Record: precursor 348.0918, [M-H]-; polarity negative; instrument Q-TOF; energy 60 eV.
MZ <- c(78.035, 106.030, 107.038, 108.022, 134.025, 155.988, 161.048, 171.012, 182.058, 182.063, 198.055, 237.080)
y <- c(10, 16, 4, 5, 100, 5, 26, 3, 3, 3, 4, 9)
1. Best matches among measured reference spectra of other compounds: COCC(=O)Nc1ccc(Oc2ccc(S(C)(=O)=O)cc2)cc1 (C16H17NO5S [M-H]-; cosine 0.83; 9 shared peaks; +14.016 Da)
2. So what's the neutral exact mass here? 349.0984
3. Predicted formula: C17H19NO5S
4. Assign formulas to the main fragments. 161.048 C9H7NO2-; 134.025 C7H4NO2-; 106.030 C6H4NO-
5. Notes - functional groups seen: amide; sulfone; methoxy; benzene ring
6. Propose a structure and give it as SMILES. COC(C)C(=O)Nc1ccc(Oc2ccc(S(C)(=O)=O)cc2)cc1
